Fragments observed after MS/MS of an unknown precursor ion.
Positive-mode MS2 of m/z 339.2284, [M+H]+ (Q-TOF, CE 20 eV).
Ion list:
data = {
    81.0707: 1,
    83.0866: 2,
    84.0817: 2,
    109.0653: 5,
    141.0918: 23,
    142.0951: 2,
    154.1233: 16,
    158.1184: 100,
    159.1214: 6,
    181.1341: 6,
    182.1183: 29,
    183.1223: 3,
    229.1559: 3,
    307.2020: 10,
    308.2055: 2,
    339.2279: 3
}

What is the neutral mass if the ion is [M+H]+? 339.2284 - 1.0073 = 338.2211 Da.
23 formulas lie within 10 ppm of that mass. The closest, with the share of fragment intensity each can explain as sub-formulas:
C11H30N8O2S -0.4 ppm, 70%
C18H30N2O4 +1.7 ppm, 91%
C12H31N6O3P +4.7 ppm, 72%
C11H27FN8O3 +6.2 ppm, 72%
C14H26N8O2 +9.6 ppm, 85%
Looks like C18H30N2O4 is the answer: fragments fit, +1.7 ppm, RDBE 5.
Fragments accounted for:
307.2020 C17H27N2O3+, loss of methanol (CH4O)
182.1183 C10H16NO2+, loss of C8H15NO2
181.1341 C10H17N2O+, loss of C8H14O3
158.1184 C8H16NO2+, loss of C10H15NO2
154.1233 C9H16NO+, loss of C9H15NO3
141.0918 C8H13O2+, loss of C10H18N2O2
109.0653 C7H9O+, loss of C11H22N2O3
These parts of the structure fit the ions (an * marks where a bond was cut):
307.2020 *C(=O)CC1(NC(=O)C(C)NC(=O)C2CCCCC2)CCCC1
182.1183 *C(=O)C(C)NC(=O)C1CCCCC1
158.1184 *NC1(CC(=O)OC)CCCC1
154.1233 *C(C)NC(=O)C1CCCCC1
Structure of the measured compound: methyl 2-{1-[(2S)-2-(cyclohexylformamido)propanamido]cyclopentyl}acetate, C18H30N2O4, COC(=O)CC1(NC(=O)C(C)NC(=O)C2CCCCC2)CCCC1.
